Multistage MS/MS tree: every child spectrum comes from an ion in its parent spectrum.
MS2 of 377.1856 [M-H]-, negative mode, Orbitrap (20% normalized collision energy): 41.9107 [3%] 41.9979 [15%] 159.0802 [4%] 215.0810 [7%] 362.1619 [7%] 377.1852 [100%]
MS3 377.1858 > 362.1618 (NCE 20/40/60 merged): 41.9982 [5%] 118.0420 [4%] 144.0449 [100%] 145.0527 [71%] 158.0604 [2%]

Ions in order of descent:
C23H25N2O3- -(CH3)-> C22H22N2O3-
Write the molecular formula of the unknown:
C23H26N2O3
Annotated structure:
C1COCCC1(C(=O)NCCc1c[nH]c2ccc(OC)cc12)c1ccccc1
